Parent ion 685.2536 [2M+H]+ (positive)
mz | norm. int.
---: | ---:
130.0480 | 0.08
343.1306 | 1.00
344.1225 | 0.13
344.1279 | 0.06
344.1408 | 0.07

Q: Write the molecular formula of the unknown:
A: C18H18N2O5
Q: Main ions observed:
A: 343.1306 C18H19N2O5+; 130.0480 C5H8NO3+
Q: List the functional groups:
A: carboxylic acid, amide, benzene ring, pyridine, morpholine
Q: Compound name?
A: 2-[4-(6-phenoxypyridine-3-carbonyl)morpholin-3-yl]acetic acid
Q: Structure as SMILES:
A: O=C(O)CC1COCCN1C(=O)c1ccc(Oc2ccccc2)nc1
Q: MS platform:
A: Bruker timsTOF Pro 2
Q: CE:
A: 40 eV
Q: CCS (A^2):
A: 251.7
